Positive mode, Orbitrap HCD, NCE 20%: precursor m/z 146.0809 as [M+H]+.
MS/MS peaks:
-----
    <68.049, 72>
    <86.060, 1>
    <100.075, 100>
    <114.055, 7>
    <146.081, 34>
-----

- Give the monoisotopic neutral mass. 145.0739
- Parent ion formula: C6H12NO3+
- Identify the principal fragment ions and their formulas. 114.055 C5H8NO2+, 100.075 C5H10NO+, 68.049 C4H6N+
- What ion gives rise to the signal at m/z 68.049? C4H6N+
- What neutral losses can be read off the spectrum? CH4O (methanol) to 114.055, CH2O2 (formic acid (or H2O + CO)) to 100.075
- Which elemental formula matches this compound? C6H11NO3
- Count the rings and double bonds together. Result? 2
- Groups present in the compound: carboxylic acid; methoxy; secondary amine; pyrrolidine
- Structure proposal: COC1CNC(C(=O)O)C1
- Compound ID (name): (2s,4r)-4-methoxyproline
